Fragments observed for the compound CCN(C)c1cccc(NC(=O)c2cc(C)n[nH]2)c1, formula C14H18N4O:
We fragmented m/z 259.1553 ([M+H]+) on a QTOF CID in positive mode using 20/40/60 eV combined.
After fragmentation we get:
BIG PEAKS	109.040	259.156
MID-SIZE PEAKS	151.123	122.084	230.117	121.076
SMALL PEAKS	215.130	171.080	93.058	229.109
Ion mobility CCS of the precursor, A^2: 166.4
